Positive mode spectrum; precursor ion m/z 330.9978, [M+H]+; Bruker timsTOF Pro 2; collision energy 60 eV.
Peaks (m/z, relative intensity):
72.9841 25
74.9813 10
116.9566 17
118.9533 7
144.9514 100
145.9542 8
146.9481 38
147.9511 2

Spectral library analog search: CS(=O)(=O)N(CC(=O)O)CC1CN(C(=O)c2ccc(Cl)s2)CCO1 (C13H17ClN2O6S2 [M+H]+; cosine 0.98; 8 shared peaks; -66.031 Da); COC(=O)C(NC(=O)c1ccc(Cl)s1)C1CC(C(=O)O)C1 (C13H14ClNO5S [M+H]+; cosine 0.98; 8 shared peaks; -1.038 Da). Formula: C12H11ClN2O3S2. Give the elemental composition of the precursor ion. C12H12ClN2O3S2+. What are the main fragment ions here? 144.9514 C5H2ClOS+, 116.9566 C4H2ClS+. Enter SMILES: CCOC(=O)c1csc(CNC(=O)c2ccc(Cl)s2)n1.
